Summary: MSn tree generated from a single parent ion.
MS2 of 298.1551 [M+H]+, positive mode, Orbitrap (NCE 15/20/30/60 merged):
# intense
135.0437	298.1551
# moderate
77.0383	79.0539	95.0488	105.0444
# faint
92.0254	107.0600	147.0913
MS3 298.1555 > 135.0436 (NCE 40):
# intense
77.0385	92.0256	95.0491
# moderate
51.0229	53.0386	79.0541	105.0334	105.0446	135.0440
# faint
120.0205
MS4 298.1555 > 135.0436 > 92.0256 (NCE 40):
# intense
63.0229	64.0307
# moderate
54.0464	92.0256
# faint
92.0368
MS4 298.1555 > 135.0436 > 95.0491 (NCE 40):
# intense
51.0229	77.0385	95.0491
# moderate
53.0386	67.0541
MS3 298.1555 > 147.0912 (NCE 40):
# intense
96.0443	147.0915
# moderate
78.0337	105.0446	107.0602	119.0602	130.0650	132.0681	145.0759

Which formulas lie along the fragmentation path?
C17H20N3O2+ -(C9H13N3)-> C8H7O2+ -(C2H3O)-> C6H4O+
C17H20N3O2+ -(C9H13N3)-> C8H7O2+ -(C2O)-> C6H7O+
C17H20N3O2+ -(C8H9NO2)-> C9H11N2+
Formula:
C17H19N3O2
Candidate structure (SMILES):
COc1ccccc1C(=O)NC1CCN(c2ccccn2)C1
